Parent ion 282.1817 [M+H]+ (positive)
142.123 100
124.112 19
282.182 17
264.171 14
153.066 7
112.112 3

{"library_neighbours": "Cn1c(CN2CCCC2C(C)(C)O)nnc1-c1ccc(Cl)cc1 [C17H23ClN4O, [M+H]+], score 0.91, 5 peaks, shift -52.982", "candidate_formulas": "C14H23N3O3 (+1.7 ppm), C11H24FN3O4 (-2.4 ppm), C12H20FN7 (-7.1 ppm), C14H26ClF2N (+8.0 ppm); 10 CHNOPSFCl formulas within 10 ppm", "formula": "C14H23N3O3", "fragments": "264.171 C14H22N3O2+, 153.066 C7H9N2O2+, 142.123 C8H16NO+, 124.112 C8H14N+, 112.112 C7H14N+", "smiles": "Cc1cc(NC(=O)CCN(C)CC2(O)CCCC2)no1", "name": "3-{[(1-hydroxycyclopentyl)methyl](methyl)amino}-N-(5-methyl-1,2-oxazol-3-yl)propanamide", "instrument": "Bruker timsTOF Pro 2", "collision_energy": "20 eV", "ccs": "168.0"}
